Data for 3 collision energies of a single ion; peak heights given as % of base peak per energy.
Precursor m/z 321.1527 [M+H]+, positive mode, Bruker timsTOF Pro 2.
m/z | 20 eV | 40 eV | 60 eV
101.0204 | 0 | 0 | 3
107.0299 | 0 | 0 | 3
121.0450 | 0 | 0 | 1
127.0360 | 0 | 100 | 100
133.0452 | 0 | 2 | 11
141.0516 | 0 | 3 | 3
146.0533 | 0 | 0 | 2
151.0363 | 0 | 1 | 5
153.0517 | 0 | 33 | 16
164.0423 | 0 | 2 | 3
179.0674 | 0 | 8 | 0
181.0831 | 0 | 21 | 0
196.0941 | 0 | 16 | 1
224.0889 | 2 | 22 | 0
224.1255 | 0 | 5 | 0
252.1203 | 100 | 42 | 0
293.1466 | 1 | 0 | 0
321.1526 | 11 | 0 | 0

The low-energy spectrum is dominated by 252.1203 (C14H16F2NO+), the high-energy spectrum by 127.0360 (C7H5F2+).
Can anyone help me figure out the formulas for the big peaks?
252.1203 C14H16F2NO+; 224.0889 C12H12F2NO+; 196.0941 C11H12F2N+; 181.0831 C11H11F2+; 153.0517 C9H7F2+; 133.0452 C9H6F+; 127.0360 C7H5F2+
Candidate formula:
C16H18F2N4O
Annotation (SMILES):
c1cn(CCC(=O)N2CCCC(c3cc(F)ccc3F)C2)nn1
